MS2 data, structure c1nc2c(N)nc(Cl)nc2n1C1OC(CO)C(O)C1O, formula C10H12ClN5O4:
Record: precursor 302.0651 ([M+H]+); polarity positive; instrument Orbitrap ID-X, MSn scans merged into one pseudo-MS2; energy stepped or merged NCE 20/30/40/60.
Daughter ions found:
strong (>30%): 134.0460 [C5H4N5+] 170.0227 [C5H5ClN5+]
medium (5-30%): 80.0242 107.0351 152.0565
weak (<5%): 92.0242 135.0300 302.0650 [C10H13ClN5O4+]
